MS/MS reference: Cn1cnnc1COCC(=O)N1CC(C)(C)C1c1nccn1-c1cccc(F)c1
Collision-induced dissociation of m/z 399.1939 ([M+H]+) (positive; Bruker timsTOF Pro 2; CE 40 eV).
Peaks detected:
tall, > 30 % | 96.056 [C4H6N3+]; 154.062 [C6H8N3O2+]; 217.114 [C13H14FN2+]
medium, 5–30 % | 126.066 [C5H8N3O+]
short, ≤ 5 % | 229.114 [C14H14FN2+]
Collision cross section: 187.3
